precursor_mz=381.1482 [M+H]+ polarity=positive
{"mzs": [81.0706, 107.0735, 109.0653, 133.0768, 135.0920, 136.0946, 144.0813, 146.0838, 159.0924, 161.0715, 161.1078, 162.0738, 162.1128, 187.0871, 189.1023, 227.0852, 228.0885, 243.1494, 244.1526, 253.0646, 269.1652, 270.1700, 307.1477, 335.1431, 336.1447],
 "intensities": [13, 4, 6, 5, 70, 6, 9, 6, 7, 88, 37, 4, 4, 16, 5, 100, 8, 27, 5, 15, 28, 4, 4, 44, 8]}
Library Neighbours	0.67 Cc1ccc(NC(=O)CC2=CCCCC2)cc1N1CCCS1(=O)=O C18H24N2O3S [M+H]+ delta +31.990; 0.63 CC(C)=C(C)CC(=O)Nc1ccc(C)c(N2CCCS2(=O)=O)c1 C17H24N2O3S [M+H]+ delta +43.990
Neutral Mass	380.1406
Candidate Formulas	C18H24N2O5S (+0.9 ppm), C13H22F2N6O3S (-8.7 ppm), C11H24ClF3N6OS (+9.6 ppm); 121 CHNOPSFCl formulas within 10 ppm
Formula	C18H24N2O5S
Neutral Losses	CH2O2 (formic acid (or H2O + CO)) to 335.1431
Rdbe	8
Smiles	Cc1ccc(NC(=O)C2CCCC(C(=O)O)C2)cc1N1CCCS1(=O)=O
Name	3-{[3-(1,1-dioxo-1lambda6,2-thiazolidin-2-yl)-4-methylphenyl]carbamoyl}cyclohexane-1-carboxylic acid
Instrument	Bruker timsTOF Pro 2
Collision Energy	40 eV
Ccs	187.5
